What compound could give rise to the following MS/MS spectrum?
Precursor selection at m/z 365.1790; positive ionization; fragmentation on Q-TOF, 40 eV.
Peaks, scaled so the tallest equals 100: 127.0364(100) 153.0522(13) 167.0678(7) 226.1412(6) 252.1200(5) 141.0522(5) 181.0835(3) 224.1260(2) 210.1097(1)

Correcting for [M+H]+, the parent compound comes out at 365.1790 - 1.0073 = 364.1717 Da.
Tolerance 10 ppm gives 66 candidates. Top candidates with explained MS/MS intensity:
C11H22F2N10S -0.1 ppm, 100%
C13H20N10O3 -0.7 ppm, 100%
C18H22F2N4O2 +1.8 ppm, 100%
C13H23ClF2N8 +4.1 ppm, 100%
C13H22F6N4O +5.3 ppm, 100%
Tie-break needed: C18H22F2N4O2 = C13H20N10O3 on fragment coverage. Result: C18H22F2N4O2 (+1.8 ppm, RDBE 9).
Annotated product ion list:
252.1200 C14H16F2NO+, loss of C4H7N3O
226.1412 C13H18F2N+, loss of C5H5N3O2
167.0678 C10H9F2+, loss of C8H14N4O2
153.0522 C9H7F2+, loss of C9H16N4O2
141.0522 C8H7F2+, loss of C10H16N4O2
127.0364 C7H5F2+, loss of C11H18N4O2
Putative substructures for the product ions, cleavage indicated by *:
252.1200 *C(=O)N1CCC(CCc2ccc(F)cc2F)CC1
226.1412 *N1CCC(CCc2ccc(F)cc2F)CC1
153.0522 *C(*)CCc1ccc(F)cc1F
141.0522 *CCc1ccc(F)cc1F
In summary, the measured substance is N1(C(=O)NCc2noc(C)n2)CCC(CCc2ccc(F)cc2F)CC1, of composition C18H22F2N4O2.
